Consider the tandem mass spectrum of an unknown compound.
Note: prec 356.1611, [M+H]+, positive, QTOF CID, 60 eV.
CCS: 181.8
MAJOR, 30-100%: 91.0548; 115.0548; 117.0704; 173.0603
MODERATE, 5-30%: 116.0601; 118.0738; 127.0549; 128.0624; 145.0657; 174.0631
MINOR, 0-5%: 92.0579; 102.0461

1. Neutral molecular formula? C19H21N3O4
2. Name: 3,7-dimethyl-N-[(3S,4S)-4-[(1-methyl-1H-pyrazol-4-yl)oxy]oxolan-3-yl]-1-benzofuran-2-carboxamide
3. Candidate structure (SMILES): Cc1c(C(=O)NC2COCC2Oc2cnn(C)c2)oc2c(C)cccc12
